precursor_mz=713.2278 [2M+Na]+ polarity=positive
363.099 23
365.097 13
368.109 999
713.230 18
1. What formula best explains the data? C16H18F3NO4
2. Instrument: Bruker timsTOF Pro 2
3. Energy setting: stepped 20/40/60 eV
4. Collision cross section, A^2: 250.4
